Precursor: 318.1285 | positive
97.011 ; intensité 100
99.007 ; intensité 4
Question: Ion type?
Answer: [M+H]+
Question: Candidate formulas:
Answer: C11H22F2NO5P (+2.7 ppm), C11H25FNO4PS (-4.3 ppm), C16H19N3O2S (+4.5 ppm), C9H19F3N5O2P (-5.1 ppm), C14H21FNO4P (+6.3 ppm); 50 CHNOPSFCl formulas within 10 ppm
Question: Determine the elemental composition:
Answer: C16H19N3O2S
Question: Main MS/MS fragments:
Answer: 97.011 C5H5S+
Question: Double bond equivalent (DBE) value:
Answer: 9
Question: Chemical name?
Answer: 1-methyl-4-{4-[(thiophen-2-yl)methyl]piperazine-1-carbonyl}-1,2-dihydropyridin-2-one
Question: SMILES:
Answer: Cn1ccc(C(=O)N2CCN(Cc3cccs3)CC2)cc1=O
Question: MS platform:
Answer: Bruker timsTOF Pro 2
Question: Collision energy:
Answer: 60 eV
Question: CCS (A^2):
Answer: 182.5
